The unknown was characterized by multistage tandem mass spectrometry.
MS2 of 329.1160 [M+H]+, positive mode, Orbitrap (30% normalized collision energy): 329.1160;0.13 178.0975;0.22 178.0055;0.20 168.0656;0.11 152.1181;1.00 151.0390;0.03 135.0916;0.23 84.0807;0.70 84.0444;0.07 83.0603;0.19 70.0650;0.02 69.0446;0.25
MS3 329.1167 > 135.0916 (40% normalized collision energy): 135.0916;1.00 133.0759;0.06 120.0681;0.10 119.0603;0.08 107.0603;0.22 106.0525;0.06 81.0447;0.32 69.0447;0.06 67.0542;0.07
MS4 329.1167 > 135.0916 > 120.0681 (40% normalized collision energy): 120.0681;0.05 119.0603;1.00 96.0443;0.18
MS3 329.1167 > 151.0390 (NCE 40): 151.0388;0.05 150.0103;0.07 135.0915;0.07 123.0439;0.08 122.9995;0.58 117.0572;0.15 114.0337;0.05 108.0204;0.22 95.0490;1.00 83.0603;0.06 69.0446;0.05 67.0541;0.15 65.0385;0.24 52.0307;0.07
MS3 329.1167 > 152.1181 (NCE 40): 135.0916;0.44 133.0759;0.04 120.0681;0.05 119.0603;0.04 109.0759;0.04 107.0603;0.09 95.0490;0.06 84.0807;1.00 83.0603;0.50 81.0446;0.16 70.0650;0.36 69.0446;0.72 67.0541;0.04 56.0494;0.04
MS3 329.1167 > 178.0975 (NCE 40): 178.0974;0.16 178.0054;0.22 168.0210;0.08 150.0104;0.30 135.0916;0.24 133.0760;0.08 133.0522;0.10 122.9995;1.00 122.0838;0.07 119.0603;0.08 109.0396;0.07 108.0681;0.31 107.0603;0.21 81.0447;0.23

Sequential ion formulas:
C17H18ClN4O+ -(C9H7ClN2O)-> C8H11N2+ -(CH3)-> C7H8N2+
C17H18ClN4O+ -(C9H4ClNO)-> C8H14N3+
C17H18ClN4O+ -(C8H6ClN)-> C9H12N3O+
1. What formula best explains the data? C17H17ClN4O
2. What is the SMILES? O=C(c1cc2cc(Cl)ccc2[nH]1)N1CCCCC1c1ncc[nH]1
